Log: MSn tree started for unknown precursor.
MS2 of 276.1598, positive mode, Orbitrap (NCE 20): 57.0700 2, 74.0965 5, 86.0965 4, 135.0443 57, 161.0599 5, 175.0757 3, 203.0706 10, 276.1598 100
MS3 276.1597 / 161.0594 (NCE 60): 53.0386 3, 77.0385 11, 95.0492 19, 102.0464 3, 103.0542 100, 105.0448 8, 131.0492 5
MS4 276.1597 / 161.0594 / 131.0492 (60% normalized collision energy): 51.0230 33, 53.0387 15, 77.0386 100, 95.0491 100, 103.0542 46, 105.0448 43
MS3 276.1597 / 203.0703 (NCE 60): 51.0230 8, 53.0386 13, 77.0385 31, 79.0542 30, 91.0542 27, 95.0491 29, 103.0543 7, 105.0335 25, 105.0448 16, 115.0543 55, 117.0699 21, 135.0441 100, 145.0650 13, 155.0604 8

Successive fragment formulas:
C16H22NO3+, minus C6H13NO gives C10H9O2+, minus CH2O gives C9H7O+
C16H22NO3+, minus C4H11N gives C12H11O3+
{"adduct": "[M+H]+", "formula": "C16H21NO3", "class": "Organoheterocyclic compounds > Benzodioxoles", "name": "(4E)-N-Isobutyl-5-(1,3-benzodioxol-5-yl)-4-pentenamide", "smiles": "CC(C)CNC(=O)CCC=Cc1ccc2c(c1)OCO2"}
